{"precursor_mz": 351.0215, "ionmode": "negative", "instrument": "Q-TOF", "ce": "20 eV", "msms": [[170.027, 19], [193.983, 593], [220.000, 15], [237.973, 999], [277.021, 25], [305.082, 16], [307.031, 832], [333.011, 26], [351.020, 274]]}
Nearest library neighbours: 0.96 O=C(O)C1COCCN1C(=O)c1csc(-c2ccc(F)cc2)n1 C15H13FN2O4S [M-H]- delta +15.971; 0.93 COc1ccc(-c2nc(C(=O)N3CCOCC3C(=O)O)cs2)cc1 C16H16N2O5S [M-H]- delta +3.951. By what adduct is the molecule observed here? [M-H]-. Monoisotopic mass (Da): 352.0285. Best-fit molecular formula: C15H13ClN2O4S. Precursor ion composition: C15H12ClN2O4S-. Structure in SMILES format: O=C(O)C1COCCN1C(=O)c1csc(-c2ccc(Cl)cc2)n1.
